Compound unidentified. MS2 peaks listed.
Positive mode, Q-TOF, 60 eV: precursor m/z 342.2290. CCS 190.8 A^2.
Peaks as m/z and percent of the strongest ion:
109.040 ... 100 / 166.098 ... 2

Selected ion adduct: [M+H]+. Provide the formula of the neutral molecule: C19H27N5O. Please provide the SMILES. Cc1cccc(N2CCN(CCCNC(=O)c3cn[nH]c3C)CC2)c1.
